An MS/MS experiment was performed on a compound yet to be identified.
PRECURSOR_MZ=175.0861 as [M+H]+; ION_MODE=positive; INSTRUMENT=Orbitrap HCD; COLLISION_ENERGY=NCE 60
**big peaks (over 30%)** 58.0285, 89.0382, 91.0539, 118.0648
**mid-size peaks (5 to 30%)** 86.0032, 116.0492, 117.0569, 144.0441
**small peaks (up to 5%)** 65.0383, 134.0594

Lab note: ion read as [M+H]+, so M = 175.0861 - 1.0073 = 174.0788 Da.
Entry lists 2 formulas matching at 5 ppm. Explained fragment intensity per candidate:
C10H10N2O -2.8 ppm, 97%
C5H10F4N2 +4.7 ppm, 0%
Since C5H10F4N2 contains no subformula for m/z 58.0285, and C10H10N2O yields C2H4NO+, the latter is preferred.
The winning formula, C10H10N2O, shows a -2.8 ppm deviation and RDBE 7.
Major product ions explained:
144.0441 C9H6NO+, loss of methylamine (CH5N)
118.0648 C8H8N+, loss of C2H3NO
117.0569 C8H7N+, loss of C2H4NO
116.0492 C8H6N+, loss of C2H5NO
58.0285 C2H4NO+, loss of C8H7N
Here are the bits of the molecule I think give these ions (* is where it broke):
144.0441 *C(=O)c1cc2ccccc2[nH]1
118.0648 *c1cc2ccccc2[nH]1
117.0569 *c1cc2ccccc2[nH]1
116.0492 *c1cc2ccccc2[nH]1
Confirmed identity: N-methyl-1H-indole-2-carboxamide, C10H10N2O, CNC(=O)c1cc2ccccc2[nH]1
Classify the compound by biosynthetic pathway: Alkaloids; Tryptophan alkaloids; Simple indole alkaloids
Organisms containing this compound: Neosartorya pseudofischeri, Aspergillus fischeri
